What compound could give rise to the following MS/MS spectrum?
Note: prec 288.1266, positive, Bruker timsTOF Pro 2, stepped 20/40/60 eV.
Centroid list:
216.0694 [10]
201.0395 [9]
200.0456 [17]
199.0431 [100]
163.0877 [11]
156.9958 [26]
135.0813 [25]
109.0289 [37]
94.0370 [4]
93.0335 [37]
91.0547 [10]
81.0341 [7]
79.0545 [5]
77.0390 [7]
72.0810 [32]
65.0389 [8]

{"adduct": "[M+H]+", "formula": "C13H21NO4S", "smiles": "O=S(=O)(NC(CC)CO)c1ccc(OCCC)cc1"}
